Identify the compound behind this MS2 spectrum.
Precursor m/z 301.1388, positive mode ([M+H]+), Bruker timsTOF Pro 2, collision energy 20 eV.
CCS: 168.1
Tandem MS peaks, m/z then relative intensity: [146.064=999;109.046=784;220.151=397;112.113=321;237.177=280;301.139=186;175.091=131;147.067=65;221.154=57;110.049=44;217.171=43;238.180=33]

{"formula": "C14H21FN2O2S", "groups": "primary amine; sulfonamide; benzene ring; piperidine; aryl fluoride", "smiles": "CC1CCCN(S(=O)(=O)Cc2ccc(F)cc2)C1CN"}
